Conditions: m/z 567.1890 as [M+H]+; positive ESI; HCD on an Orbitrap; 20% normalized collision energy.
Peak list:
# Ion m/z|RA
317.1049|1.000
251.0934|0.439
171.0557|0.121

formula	C27H25F3N8OS
smiles	C(c1cn[nH]c1)n1c(C#N)cc2cc(CN3CCC(Nc4ncnc5sc(CC(F)(F)F)cc45)CC3)c(O)cc21
